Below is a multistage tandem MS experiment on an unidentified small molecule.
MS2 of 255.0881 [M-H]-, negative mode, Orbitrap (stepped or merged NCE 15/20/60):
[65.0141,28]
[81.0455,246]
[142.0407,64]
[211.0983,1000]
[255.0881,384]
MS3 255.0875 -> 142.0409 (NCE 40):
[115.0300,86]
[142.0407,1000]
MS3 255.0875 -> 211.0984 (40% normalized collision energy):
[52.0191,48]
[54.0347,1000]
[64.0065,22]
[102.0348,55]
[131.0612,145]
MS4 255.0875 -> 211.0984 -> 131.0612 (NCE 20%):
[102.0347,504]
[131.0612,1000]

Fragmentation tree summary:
C13H11N4O2- -(CO2)-> C12H11N4- -(C4H4N2)-> C8H7N2-
Proposed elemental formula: C13H12N4O2. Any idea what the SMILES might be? Cn1ccc(-c2nc3ccccc3n2CC(=O)O)n1.
